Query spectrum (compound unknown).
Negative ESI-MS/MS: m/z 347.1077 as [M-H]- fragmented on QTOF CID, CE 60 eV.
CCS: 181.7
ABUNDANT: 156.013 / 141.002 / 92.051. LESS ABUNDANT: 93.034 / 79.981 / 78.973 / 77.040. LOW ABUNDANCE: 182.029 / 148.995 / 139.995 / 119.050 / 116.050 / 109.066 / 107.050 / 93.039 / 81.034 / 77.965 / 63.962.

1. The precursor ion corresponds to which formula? C17H19N2O4S-
2. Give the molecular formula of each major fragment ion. 156.013 C6H6NO2S-, 141.002 C6H5O2S-, 107.050 C7H7O-, 93.034 C6H5O-, 92.051 C6H6N-, 79.981 H2NO2S-, 78.973 HNO2S-, 77.040 C6H5-
3. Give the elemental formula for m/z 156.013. C6H6NO2S-
4. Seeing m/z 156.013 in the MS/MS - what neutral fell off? C11H13NO2
5. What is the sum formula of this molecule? C17H20N2O4S
6. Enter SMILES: CC(NS(=O)(=O)c1ccccc1)C(=O)NC1CCCc2occc21
